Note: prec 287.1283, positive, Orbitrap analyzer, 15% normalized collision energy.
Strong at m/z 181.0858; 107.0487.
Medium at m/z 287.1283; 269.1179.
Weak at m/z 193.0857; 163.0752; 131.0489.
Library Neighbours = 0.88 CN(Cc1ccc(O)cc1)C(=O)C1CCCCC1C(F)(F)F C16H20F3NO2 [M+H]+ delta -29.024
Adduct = [M+H]+
Neutral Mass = 286.1205
Formula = C17H18O4
Fragments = 269.1179 C17H17O3+; 181.0858 C10H13O3+; 107.0487 C7H7O+
Smiles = COc1cccc(OC)c1C(=O)CCc1ccc(O)cc1
Name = 1-(2,6-dimethoxyphenyl)-3-(4-hydroxyphenyl)propan-1-one
